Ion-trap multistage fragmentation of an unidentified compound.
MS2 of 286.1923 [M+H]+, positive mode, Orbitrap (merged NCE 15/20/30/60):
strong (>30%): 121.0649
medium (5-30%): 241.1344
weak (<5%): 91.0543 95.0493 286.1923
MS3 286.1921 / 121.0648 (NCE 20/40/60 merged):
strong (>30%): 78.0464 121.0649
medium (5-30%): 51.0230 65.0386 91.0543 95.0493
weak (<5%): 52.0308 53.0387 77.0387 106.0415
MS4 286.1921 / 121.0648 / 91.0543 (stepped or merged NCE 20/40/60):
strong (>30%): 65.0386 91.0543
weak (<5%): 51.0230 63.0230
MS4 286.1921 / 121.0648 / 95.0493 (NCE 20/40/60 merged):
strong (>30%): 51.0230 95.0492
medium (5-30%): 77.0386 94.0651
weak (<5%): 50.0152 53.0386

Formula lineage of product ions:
C17H24N3O+, minus C9H15N3 gives C8H9O+, minus CH2O gives C7H7+
C17H24N3O+, minus C9H15N3 gives C8H9O+, minus C2H2 gives C6H7O+
1. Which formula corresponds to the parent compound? C17H23N3O
2. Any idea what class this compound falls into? Benzylamines
3. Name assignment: Mepyramine
4. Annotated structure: COc1ccc(CN(CCN(C)C)c2ccccn2)cc1
